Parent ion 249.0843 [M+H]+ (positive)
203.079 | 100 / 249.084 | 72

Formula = C10H11F3N2O2
Smiles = CC(C(=O)O)n1nc(C(F)(F)F)c2c1CCC2
Instrument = Orbitrap ID-X
Collision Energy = NCE 20
